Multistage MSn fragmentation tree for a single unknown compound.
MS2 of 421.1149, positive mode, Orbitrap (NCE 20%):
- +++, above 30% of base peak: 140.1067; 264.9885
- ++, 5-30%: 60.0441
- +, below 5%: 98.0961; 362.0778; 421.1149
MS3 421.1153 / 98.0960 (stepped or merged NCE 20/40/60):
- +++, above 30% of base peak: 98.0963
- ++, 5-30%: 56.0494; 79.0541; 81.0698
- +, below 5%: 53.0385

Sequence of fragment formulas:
C21H23ClFN2O2S+, minus C15H11ClFNO2S gives C6H12N+
Adduct	[M+H]+
Formula	C21H22ClFN2O2S
Smiles	CC(=O)NC1CCC(NC(=O)c2c(F)cccc2Sc2ccc(Cl)cc2)CC1
Name	2-[(4-chlorophenyl)sulfanyl]-N-(4-acetamidocyclohexyl)-6-fluorobenzamide
